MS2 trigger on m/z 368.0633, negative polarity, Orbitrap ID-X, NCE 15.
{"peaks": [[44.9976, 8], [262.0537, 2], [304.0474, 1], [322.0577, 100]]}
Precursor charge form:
[M+HCOO]-
Molecular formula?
C15H17NO3S2
Fragmentation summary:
322.0577 C15H16NO3S2-
Report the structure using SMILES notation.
O=C(NCC1(O)CSCCSC1)c1cc2ccccc2o1
